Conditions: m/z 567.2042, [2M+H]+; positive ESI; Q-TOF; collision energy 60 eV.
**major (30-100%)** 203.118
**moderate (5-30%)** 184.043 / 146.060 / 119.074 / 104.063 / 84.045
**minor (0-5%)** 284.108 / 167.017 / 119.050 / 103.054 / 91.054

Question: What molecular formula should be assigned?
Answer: C12H17N3O3S
Question: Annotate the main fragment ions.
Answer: 203.118 C12H15N2O+, 184.043 C8H10NO2S+, 146.060 C9H8NO+, 104.063 C8H8+, 84.045 C4H6NO+
Question: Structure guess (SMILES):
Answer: NS(=O)(=O)Cc1ccc(CNC(=O)N2CCC2)cc1
